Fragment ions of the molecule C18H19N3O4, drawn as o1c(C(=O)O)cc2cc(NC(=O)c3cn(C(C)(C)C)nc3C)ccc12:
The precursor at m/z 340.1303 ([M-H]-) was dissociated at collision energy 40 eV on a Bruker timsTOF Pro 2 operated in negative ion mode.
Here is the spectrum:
[81.046,24] <C4H5N2->|[131.038,25] <C8H5NO->|[132.044,15] <C8H6NO->|[158.025,27] <C9H4NO2->|[224.046,2] <C12H6N3O2->|[239.070,3]|[240.077,39] <C13H10N3O2->|[266.093,3] <C15H12N3O2->|[296.140,100] <C17H18N3O2->
